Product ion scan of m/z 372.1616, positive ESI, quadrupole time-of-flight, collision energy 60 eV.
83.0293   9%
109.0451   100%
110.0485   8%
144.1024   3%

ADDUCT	[M+H]+
CANDIDATE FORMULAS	C21H22FNO4 (+2.8 ppm), C16H23ClFN5O2 (+5.1 ppm), C24H21NO3 (+5.9 ppm), C11H26FN7O2S2 (-8.1 ppm); 76 CHNOPSFCl formulas within 10 ppm
FORMULA	C21H22FNO4
GROUPS	ester; amide; benzene ring; piperidine; aryl fluoride
SMILES	O=C(OCC(=O)N1CCCCC1)c1ccccc1OCc1ccc(F)cc1
